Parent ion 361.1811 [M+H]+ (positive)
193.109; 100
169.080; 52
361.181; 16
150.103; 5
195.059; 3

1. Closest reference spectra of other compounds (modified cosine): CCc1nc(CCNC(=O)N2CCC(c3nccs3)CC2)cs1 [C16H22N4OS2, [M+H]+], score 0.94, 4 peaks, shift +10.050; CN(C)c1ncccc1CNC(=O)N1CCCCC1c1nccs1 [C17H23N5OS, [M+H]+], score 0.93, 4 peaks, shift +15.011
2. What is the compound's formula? C17H24N6OS
3. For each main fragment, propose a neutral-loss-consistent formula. 193.109 C9H13N4O+, 169.080 C8H13N2S+, 150.103 C8H12N3+
4. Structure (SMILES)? CCc1nc2n(n1)CCCC2NC(=O)N1CCC(c2nccs2)CC1
5. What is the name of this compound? N-{2-ethyl-5H,6H,7H,8H-[1,2,4]triazolo[1,5-a]pyridin-8-yl}-4-(1,3-thiazol-2-yl)piperidine-1-carboxamide
6. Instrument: Bruker timsTOF Pro 2
7. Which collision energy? 20 eV
8. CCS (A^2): 190.2
